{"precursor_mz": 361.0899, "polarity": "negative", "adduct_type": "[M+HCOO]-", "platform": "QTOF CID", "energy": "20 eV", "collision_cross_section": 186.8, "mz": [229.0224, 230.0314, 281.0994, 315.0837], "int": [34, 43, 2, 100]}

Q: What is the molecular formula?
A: C13H20N2O3S2
Q: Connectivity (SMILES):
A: CNC(=O)C(C)SCc1cccc(S(=O)(=O)N(C)C)c1
